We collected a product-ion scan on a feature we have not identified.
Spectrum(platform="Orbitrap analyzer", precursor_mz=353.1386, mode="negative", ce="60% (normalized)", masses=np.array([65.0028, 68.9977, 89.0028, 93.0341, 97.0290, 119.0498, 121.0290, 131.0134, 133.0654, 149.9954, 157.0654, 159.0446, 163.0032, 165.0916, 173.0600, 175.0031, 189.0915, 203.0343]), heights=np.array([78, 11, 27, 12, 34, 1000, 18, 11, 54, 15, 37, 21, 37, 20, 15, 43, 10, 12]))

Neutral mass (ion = [M-H]-): 353.1386 + 1.0073 = 354.1459 Da.
Within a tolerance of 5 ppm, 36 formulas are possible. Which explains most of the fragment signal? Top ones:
C15H23N4O4P +0.5 ppm, 100%
C19H24F2O2S -1.8 ppm, 100%
C21H22O5 -2.4 ppm, 100%
Candidate C21H22O5 preferred (-2.4 ppm, RDBE 11); candidates such as C15H23N4O4P achieve the same coverage only with more heteroatom kinds.
Peak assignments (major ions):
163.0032 C8H3O4-, loss of C13H18O
157.0654 C11H9O-, loss of C10H12O4
133.0654 C9H9O-, loss of C12H12O4
119.0498 C8H7O-, loss of C13H14O4
NPClassifier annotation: Shikimates and Phenylpropanoids; Flavonoids
Which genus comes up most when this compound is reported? Humulus
The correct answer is Isoxanthohumol(Sophora), C21H22O5, SMILES COc1cc(O)c(CC=C(C)C)c2c1C(=O)CC(c1ccc(O)cc1)O2.
